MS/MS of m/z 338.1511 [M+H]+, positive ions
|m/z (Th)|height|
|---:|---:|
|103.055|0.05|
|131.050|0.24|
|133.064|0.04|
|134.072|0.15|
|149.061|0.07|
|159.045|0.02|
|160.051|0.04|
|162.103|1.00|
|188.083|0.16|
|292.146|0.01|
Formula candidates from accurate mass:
C19H19N3O3 (+3.5 ppm), C7H19F4N9S (+5.3 ppm), C11H23N5O5S (+5.4 ppm), C9H23N9OS2 (-8.5 ppm); 48 CHNOPSFCl formulas within 10 ppm
Which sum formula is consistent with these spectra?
C19H19N3O3
MS2 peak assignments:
188.083 C10H10N3O+; 162.103 C9H12N3+; 160.051 C8H6N3O+; 149.061 C9H9O2+; 134.072 C7H8N3+; 133.064 C9H9O+; 131.050 C9H7O+; 103.055 C8H7+
What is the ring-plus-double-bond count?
12
Translate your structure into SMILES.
CCn1c(NC(=O)CCc2ccccc2C(=O)O)nc2ccccc21
Which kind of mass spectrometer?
Bruker timsTOF Pro 2
Collision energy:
40 eV
CCS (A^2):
178.2
